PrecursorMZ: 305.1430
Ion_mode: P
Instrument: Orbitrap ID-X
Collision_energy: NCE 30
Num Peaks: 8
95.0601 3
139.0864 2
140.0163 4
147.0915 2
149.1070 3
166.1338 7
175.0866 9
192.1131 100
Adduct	[M+H]+
Formula	C15H20N4OS
Fragments	192.1131 C10H14N3O+, 175.0866 C10H11N2O+, 166.1338 C9H16N3+
Smiles	C1CC(c2ccn(C)n2)CN(C(=O)Nc2cscc2C)C1
